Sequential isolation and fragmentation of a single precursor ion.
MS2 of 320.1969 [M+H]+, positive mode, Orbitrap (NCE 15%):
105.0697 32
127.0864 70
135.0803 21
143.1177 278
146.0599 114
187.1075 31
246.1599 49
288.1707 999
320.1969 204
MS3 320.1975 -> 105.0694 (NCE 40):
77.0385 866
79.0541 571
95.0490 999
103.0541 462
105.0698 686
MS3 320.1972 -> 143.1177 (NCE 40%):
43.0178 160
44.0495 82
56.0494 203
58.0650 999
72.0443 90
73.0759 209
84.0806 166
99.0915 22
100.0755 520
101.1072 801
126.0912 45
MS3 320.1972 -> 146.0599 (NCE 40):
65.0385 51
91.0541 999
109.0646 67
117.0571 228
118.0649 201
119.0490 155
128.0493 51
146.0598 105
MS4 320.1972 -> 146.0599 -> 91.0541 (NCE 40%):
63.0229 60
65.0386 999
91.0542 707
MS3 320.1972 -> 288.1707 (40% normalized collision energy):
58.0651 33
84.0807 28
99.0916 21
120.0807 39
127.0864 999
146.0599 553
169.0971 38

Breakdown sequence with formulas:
C17H26N3O3+ -(C9H17N3O3)-> C8H9+
C17H26N3O3+ -(C10H11NO2)-> C7H15N2O+
C17H26N3O3+ -(C8H18N2O2)-> C9H8NO+ -(C2HNO)-> C7H7+
C17H26N3O3+ -(CH4O)-> C16H22N3O2+
Formula	C17H25N3O3
Smiles	COCc1ccccc1CNC(=O)N1CCCN(C(C)=O)CC1
